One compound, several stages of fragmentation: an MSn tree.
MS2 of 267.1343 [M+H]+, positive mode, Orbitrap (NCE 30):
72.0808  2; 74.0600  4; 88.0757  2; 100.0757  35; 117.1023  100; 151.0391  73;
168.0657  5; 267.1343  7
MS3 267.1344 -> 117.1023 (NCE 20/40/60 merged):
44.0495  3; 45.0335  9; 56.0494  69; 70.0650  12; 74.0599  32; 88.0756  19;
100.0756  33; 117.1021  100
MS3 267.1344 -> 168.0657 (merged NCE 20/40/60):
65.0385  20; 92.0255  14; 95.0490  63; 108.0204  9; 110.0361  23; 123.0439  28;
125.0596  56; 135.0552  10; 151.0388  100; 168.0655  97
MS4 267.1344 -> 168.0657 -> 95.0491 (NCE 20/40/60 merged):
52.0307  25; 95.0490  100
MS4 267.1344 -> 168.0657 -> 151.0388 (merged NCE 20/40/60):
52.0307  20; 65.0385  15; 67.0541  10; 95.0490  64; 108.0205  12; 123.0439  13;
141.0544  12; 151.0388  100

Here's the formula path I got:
C13H19N2O4+ -(C8H6O3)-> C5H13N2O+
C13H19N2O4+ -(C5H9NO)-> C8H10NO3+ -(C2H3NO2)-> C6H7O+
C13H19N2O4+ -(C5H9NO)-> C8H10NO3+ -(H3N)-> C8H7O3+
formula: C13H18N2O4
smiles: COc1ccc(O)c(C(=O)NCC2CNCCO2)c1
